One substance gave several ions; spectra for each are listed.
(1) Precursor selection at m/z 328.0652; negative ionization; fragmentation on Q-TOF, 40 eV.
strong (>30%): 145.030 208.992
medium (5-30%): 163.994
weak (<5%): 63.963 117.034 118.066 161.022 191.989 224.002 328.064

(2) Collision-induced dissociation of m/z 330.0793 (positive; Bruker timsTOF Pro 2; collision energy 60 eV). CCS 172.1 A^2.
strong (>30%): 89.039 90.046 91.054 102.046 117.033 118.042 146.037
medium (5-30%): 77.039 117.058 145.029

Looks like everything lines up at 329.0725 from 328.0652 as [M-H]-, 329.0720 from 330.0793 as [M+H]+ neutral.
Identify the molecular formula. C17H15NO4S
Exercise: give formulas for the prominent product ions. from the [M+H]+ precursor, 146.037 C9H6O2+, 118.042 C8H6O+, 117.033 C8H5O+, 91.054 C7H7+, 89.039 C7H5+
2D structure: CC(NS(=O)(=O)c1ccc2oc(=O)ccc2c1)c1ccccc1
